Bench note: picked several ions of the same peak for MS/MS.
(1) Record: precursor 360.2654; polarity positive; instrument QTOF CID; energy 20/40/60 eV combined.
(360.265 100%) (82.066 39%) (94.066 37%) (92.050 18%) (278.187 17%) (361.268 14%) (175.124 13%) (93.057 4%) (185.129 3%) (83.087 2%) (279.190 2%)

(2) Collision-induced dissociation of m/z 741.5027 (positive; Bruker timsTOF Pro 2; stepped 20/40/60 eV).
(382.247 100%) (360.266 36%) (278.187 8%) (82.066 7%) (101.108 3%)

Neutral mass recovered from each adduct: 359.2581 from 360.2654 as [M+H]+, 359.2567 from 741.5027 as [2M+Na]+.
- Provide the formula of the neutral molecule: C21H33N3O2
- MS2 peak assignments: from the [M+H]+ precursor, 278.187 C15H24N3O2+, 175.124 C11H15N2+, 94.066 C6H8N+, 92.050 C6H6N+, 82.066 C5H8N+
- Suggested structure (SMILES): CCC(OC1CCCCC1)C(=O)NC1CCN(Cc2cccnc2)CC1
- Structure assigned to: 2-(cyclohexyloxy)-N-{1-[(pyridin-3-yl)methyl]piperidin-4-yl}butanamide
